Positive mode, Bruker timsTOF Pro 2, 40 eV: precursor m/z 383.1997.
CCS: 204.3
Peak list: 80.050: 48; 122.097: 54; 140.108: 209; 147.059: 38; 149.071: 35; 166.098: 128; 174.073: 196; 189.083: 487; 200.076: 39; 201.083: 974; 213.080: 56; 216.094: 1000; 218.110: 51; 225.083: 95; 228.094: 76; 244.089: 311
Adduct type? [M+H]+
Determine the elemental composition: C20H23FN6O
Name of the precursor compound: 4-[1-(4-fluorophenyl)-1H,4H,5H,6H,7H-imidazo[4,5-c]pyridine-5-carbonyl]-1-(3-methylbutyl)-1H-1,2,3-triazole
Predicted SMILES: CC(C)CCn1cc(C(=O)N2CCc3c(ncn3-c3ccc(F)cc3)C2)nn1
